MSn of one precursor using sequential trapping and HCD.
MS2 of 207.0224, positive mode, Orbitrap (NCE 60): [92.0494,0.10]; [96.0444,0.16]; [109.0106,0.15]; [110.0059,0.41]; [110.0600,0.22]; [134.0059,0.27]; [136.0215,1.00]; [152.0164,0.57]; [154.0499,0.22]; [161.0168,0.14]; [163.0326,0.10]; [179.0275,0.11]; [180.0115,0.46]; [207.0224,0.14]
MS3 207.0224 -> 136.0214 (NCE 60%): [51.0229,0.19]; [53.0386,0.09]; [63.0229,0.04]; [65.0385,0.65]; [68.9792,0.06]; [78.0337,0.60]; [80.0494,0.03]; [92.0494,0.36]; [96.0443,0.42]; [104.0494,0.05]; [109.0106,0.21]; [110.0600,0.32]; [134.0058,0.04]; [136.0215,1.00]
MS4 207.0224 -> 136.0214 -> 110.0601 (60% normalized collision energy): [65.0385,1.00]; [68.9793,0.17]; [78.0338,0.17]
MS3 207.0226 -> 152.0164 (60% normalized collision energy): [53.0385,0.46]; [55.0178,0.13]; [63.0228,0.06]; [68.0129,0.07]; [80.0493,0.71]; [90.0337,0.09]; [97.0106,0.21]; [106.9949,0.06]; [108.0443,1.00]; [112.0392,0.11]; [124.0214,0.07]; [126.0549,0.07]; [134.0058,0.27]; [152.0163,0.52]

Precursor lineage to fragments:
C9H7N2O2S+ -(C2HNO)-> C7H6NOS+
Which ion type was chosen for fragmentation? [M+H]+
Which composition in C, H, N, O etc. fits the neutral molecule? C9H6N2O2S
Structural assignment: O=C(O)c1ccc(-c2cscn2)nc1
